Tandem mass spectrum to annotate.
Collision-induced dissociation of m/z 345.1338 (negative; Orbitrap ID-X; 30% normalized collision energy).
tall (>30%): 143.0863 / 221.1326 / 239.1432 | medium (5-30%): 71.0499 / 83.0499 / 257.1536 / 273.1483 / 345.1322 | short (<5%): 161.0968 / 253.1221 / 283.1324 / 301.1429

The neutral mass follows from [M-H]- as 345.1338 + 1.0073 = 346.1411 Da.
Filtering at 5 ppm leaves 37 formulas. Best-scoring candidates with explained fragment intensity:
C9H20F2N6O6 -0.5 ppm, 100%
C13H23N4O5P +1.4 ppm, 100%
C19H22O6 -1.6 ppm, 100%
C10H24FN4O6P -1.9 ppm, 100%
C11H25F2N4O2PS +2.0 ppm, 97%
Fragment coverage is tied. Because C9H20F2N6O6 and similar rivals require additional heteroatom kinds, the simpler C19H22O6 is chosen (-1.6 ppm; RDBE 9).
Main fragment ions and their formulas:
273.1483 C17H21O3-, loss of C2O3
239.1432 C17H19O-, loss of C2H2O5
221.1326 C17H17-, loss of C2H4O6
143.0863 C11H11-, loss of C8H10O6
71.0499 C4H7O-, loss of C15H14O5
Thus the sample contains Gibberellic Acid 3-Isolactone (C19H22O6), drawn as C=C1CC23CC1(O)CCC2C1=CC2OC(=O)C(C)(C2O)C1C3C(=O)O.
What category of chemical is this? Prenol lipids / Terpene lactones
